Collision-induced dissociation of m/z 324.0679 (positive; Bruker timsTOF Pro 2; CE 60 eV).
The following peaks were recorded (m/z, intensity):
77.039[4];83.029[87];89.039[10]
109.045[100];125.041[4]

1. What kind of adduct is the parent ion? [M+H-NH3]+
2. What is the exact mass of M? 340.0869
3. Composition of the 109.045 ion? C7H6F+
4. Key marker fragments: 109.045 = fluorobenzyl, 77.039 = phenyl
5. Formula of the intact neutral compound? C13H16F4N2O2S
6. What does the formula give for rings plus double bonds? 5
7. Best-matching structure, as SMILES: Cc1cccc(S(=O)(=O)N2CC(N)CCC2C(F)(F)F)c1F
